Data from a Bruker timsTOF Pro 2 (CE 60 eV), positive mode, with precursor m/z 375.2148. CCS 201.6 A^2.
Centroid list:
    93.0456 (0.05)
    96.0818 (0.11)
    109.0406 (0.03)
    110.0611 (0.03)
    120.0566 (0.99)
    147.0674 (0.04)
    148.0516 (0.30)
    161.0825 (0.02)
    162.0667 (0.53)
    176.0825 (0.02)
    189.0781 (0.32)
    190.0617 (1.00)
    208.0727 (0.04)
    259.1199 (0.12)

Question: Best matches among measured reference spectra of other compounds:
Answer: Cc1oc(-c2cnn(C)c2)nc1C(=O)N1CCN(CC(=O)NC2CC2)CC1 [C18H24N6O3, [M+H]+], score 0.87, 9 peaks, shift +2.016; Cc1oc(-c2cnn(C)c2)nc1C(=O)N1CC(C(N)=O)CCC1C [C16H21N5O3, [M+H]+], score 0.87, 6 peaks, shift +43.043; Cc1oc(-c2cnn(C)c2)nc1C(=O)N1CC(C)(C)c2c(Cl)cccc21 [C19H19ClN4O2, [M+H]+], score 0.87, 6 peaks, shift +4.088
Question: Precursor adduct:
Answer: [M+H]+
Question: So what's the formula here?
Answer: C18H26N6O3
Question: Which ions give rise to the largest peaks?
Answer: 190.0617 C9H8N3O2+, 189.0781 C9H9N4O+, 162.0667 C8H8N3O+, 148.0516 C7H6N3O+, 120.0566 C6H6N3+
Question: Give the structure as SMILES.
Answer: Cc1oc(-c2cnn(C)c2)nc1C(=O)NC1CCN(CC(=O)N(C)C)CC1
